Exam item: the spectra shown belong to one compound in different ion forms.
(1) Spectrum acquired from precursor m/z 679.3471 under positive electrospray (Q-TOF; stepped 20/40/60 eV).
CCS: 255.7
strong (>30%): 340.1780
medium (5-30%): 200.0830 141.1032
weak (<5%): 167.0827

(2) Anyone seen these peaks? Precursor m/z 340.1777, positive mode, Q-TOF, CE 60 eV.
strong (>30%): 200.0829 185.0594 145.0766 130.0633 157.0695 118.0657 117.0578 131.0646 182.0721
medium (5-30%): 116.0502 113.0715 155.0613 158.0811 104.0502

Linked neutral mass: 339.1699 from 679.3471 as [2M+H]+, 339.1704 from 340.1777 as [M+H]+
Q: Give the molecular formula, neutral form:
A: C18H21N5O2
Q: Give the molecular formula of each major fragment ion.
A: from the [M+H]+ precursor, 200.0829 C11H10N3O+; 182.0721 C11H8N3+; 155.0613 C10H7N2+; 145.0766 C9H9N2+; 113.0715 C5H9N2O+
Q: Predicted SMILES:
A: Cn1ncc(NC(=O)N2CCC3(CNC(=O)C3)C2)c1-c1ccccc1
